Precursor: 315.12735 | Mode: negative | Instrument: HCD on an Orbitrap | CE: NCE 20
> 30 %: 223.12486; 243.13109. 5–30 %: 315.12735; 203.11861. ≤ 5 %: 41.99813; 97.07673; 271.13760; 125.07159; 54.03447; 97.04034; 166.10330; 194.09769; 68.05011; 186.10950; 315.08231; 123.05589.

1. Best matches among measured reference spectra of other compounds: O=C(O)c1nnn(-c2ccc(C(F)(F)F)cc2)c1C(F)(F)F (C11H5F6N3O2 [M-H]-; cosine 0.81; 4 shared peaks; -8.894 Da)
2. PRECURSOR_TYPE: [M-H]-
3. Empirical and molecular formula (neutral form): C13H18F2N4O3
4. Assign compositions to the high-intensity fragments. 41.99813 CNO-
5. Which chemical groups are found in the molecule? carboxylic acid, amide
6. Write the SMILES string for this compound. n1(CC(=O)O)cc(C(=O)NC(C)C2CCC(F)(F)CC2)nn1
